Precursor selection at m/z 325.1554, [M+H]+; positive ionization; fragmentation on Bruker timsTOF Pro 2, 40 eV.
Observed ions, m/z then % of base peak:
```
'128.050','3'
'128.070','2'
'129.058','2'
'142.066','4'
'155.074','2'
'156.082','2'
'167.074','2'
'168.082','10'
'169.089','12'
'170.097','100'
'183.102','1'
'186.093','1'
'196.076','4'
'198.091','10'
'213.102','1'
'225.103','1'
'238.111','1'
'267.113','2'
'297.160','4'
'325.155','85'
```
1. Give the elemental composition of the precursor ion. C19H21N2O3+
2. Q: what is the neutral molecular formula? C19H20N2O3
3. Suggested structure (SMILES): O=C(O)C1CCCN(C(=O)c2cc(C3CC3)nc3ccccc23)C1
4. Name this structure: 1-(2-cyclopropylquinoline-4-carbonyl)piperidine-3-carboxylic acid
